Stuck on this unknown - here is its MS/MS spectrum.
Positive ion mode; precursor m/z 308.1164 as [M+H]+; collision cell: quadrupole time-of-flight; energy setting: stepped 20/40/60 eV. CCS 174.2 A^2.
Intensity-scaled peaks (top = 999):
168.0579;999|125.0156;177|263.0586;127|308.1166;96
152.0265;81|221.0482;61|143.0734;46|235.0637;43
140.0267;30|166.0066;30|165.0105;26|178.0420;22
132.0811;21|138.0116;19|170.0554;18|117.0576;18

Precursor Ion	C15H19ClN3O2+
Fragments	263.0586 C13H12ClN2O2+; 221.0482 C11H10ClN2O+; 168.0579 C9H11ClN+; 152.0265 C8H7ClN+; 125.0156 C7H6Cl+
Diagnostic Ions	125.0156 = chlorobenzyl
Formula	C15H18ClN3O2
Rdbe	8
Groups	amide; tertiary amine; benzene ring; aryl chloride
Smiles	Cc1cc(CNC(=O)C(c2ccc(Cl)cc2)N(C)C)no1
